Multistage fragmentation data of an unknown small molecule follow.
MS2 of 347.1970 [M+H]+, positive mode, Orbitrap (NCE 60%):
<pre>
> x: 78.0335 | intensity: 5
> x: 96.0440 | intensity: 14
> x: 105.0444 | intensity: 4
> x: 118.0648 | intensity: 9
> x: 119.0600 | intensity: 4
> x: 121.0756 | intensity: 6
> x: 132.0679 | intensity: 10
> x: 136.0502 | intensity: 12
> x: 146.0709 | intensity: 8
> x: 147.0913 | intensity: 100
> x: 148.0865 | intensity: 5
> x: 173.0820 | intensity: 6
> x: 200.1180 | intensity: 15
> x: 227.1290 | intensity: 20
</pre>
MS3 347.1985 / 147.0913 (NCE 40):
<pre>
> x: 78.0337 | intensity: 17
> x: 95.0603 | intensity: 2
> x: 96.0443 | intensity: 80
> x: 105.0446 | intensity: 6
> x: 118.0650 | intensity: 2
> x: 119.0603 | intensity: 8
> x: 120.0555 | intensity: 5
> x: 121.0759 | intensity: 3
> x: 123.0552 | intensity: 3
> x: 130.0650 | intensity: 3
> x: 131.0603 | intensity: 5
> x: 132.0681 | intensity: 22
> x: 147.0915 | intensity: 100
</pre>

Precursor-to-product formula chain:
C20H23N6+, minus C11H12N4 gives C9H11N2+
Formula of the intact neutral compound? C20H22N6. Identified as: 6-METHYL-3-(3-METHYLPHENYL)-5-[4-(PYRIDIN-2-YL)PIPERAZIN-1-YL]-1,2,4-TRIAZINE. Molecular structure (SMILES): Cc1cccc(-c2nnc(C)c(N3CCN(c4ccccn4)CC3)n2)c1.
